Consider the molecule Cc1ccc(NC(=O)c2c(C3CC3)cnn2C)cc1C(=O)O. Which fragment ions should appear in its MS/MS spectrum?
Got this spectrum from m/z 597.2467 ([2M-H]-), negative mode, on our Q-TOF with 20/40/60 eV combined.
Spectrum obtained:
94.067 3
121.077 3
164.083 4
176.035 2
254.130 31
298.121 100
CCS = 242.2
